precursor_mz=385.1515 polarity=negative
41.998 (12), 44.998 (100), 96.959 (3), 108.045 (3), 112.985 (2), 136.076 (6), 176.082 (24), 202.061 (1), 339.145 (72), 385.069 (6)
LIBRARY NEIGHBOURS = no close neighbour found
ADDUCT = [M+HCOO]-
NEUTRAL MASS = 340.1535
CANDIDATE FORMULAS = C18H20N4O3 (-0.7 ppm), C14H24F3N2O2P (+1.6 ppm), C13H21ClN8O (+1.8 ppm), C11H17FN10O2 (+3.8 ppm); 25 CHNOPSFCl formulas within 5 ppm
FORMULA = C18H20N4O3
PRECURSOR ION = C19H21N4O5-
FRAGMENTS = 339.145 C18H19N4O3-, 41.998 CNO-
NEUTRAL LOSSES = CH2O2 (formic acid from the adduct) to 339.145
GROUPS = urea, benzene ring, furan, pyrazole
SMILES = c1cccc(OCC)c1NC(=O)NCc1ccc(-c2ccnn2C)o1
INSTRUMENT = Orbitrap ID-X
COLLISION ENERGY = NCE 15%
